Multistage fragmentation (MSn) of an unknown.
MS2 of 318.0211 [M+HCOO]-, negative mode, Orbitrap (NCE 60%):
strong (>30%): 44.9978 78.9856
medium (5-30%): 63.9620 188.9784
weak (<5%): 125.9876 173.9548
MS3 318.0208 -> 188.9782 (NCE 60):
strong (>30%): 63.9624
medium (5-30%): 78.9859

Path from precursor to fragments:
C12H13ClNO5S- -(C5H7NO3)-> C7H6ClO2S-
formula: C11H12ClNO3S
smiles: CS(=O)(=O)c1cc(C(=O)NC2CC2)ccc1Cl
